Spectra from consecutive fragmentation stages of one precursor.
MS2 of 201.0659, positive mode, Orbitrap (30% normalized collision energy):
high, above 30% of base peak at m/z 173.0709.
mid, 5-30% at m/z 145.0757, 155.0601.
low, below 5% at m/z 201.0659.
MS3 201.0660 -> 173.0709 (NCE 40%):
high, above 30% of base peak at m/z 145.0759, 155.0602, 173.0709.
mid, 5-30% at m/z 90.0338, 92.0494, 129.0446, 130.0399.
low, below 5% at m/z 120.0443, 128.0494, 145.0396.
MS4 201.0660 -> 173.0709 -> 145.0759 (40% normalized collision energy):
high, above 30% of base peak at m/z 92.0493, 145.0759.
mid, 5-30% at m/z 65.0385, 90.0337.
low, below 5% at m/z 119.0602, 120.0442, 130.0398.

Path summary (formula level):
C11H9N2O2+ -(CO)-> C10H9N2O+ -(CO)-> C9H9N2+
Which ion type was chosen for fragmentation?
[M+H-H2O]+
Candidate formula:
C11H10N2O3
Elucidated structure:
O=C(O)CCc1nc2ccccc2[nH]c1=O
